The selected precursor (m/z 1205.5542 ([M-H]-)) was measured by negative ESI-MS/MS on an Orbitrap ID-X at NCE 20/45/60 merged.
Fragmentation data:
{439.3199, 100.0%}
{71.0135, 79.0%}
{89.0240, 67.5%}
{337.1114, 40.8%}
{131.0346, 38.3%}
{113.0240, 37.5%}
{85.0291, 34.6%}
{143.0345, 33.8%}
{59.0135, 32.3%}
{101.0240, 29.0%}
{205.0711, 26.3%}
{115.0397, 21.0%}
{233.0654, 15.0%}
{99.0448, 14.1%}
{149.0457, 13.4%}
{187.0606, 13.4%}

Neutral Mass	1206.5669
Diagnostic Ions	113.0240 = hexuronic-acid or hexose ring fragment, 59.0135 = acetate or sugar cross-ring ion
Formula	C57H90O27
Rdbe	13
Class	Prenol lipids / Terpene glycosides
Groups	carboxylic acid, ester, alcohol, glycoside
Smiles	CC1OC(OC2C(OC(=O)C34CCC(C)(C)CC3C3=CCC5C6(C)CC(O)C(OC7OC(CO)C(O)C(O)C7OC7OCC(O)C(O)C7O)C(C)(C(=O)O)C6CCC5(C)C3(C)CC4)OCC(O)C2O)C(O)C(O)C1OC1OCC(O)C(O)C1O
